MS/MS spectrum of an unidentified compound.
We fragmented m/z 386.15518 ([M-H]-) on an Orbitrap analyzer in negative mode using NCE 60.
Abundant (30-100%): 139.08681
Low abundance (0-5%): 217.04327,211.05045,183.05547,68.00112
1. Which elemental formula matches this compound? C20H25N3O3S
2. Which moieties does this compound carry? amide; lactam; benzene ring; thiazole
3. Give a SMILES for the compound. CCC(CC)C(=O)Nc1nc(-c2ccc3c(c2)N(CC)C(=O)CO3)c(C)s1
